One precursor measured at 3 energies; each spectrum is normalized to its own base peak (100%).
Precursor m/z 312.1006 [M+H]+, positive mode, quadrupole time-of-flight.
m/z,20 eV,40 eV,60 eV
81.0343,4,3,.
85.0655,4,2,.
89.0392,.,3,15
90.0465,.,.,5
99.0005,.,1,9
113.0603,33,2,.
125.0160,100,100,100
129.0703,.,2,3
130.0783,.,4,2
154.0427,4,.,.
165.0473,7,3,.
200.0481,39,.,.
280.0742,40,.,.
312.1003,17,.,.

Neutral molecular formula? C15H18ClNO4. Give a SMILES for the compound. O=C(C1CC(OC)C1)N(CC(=O)O)Cc1ccc(Cl)cc1.
